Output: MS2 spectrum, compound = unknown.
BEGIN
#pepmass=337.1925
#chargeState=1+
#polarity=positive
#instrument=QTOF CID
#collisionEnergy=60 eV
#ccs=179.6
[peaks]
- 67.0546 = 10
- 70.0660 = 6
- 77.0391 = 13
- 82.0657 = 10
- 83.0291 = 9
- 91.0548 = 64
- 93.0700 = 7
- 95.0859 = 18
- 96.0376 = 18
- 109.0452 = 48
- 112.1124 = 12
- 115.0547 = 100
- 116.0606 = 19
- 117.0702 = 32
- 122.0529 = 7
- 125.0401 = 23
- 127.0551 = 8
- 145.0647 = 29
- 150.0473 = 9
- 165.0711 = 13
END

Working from [M+H]+: M = 337.1925 - 1.0073 = 336.1852 Da.
Accurate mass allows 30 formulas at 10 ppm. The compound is C18H25FN2O3 (+0.9 ppm, 7 rings plus double bonds).
What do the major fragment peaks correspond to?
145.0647 C10H9O+, loss of C8H17FN2O2
125.0401 C7H6FO+, loss of C11H20N2O2
117.0702 C9H9+, loss of C9H17FN2O3
115.0547 C9H7+, loss of C9H19FN2O3
109.0452 C7H6F+, loss of C11H20N2O3; fluorobenzyl
96.0376 C6H5F+, loss of C12H21N2O3
95.0859 C7H11+, loss of C11H15FN2O3
Product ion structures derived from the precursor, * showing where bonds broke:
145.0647 *Cc1cccc(OC2CC2)c1*
125.0401 *Cc1cccc(O*)c1F
109.0452 *Cc1cccc(*)c1F
96.0376 *c1cccc(*)c1F
ID: CC1CC(CNC(=O)NCc2cccc(OC3CC3)c2F)C(C)O1  FORMULA: C18H25FN2O3
